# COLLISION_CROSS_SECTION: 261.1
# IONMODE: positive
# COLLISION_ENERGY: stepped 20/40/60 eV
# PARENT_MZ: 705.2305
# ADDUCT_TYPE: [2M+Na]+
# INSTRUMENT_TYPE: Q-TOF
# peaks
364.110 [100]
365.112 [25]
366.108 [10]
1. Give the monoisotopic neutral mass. 341.1198
2. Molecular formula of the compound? C18H19N3O2S
